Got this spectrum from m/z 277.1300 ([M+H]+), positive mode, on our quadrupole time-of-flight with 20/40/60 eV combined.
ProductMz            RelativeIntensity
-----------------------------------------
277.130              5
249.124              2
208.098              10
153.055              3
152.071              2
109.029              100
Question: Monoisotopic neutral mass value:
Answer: 276.1222
Question: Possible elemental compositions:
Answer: C13H16N4O3 (+1.7 ppm), C11H18F2N4S (+2.5 ppm), C9H20F3N2O2P (+4.6 ppm); 16 CHNOPSFCl formulas within 10 ppm
Question: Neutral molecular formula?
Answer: C13H16N4O3
Question: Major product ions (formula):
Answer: 208.098 C11H14NO3+; 109.029 C6H5O2+
Question: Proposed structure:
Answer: n1(CC2CN(C(=O)c3cocc3C)CCO2)ccnn1
